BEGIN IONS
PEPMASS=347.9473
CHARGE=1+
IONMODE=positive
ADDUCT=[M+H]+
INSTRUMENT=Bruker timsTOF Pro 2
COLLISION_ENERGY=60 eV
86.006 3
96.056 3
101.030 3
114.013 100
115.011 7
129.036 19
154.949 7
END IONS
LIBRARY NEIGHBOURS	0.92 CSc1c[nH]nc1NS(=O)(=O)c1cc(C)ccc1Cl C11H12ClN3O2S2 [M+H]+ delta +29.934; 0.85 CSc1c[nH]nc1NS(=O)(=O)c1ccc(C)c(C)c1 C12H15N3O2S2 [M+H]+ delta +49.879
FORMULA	C10H10BrN3O2S2
PRECURSOR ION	C10H11BrN3O2S2+
GROUPS	sulfonamide, thioether, benzene ring, pyrazole, aryl bromide
SMILES	CSc1c[nH]nc1NS(=O)(=O)c1ccc(Br)cc1
